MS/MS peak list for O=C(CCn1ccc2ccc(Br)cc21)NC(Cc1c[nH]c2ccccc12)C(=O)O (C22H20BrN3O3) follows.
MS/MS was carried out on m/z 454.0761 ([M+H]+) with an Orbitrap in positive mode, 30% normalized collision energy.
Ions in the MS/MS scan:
# BIG PEAKS [30-100%]
130.0652, 159.0918, 188.0708, 207.9760
# MID-SIZE PEAKS [5-30%]
205.0974, 241.0975, 249.9863, 408.0713
